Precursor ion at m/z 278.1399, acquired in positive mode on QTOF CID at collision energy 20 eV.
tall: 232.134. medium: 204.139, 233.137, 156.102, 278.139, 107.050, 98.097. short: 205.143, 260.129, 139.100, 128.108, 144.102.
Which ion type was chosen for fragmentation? [M+H]+. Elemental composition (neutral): C15H19NO4. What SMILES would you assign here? CC1CCCN(C(=O)COc2ccccc2)C1C(=O)O.
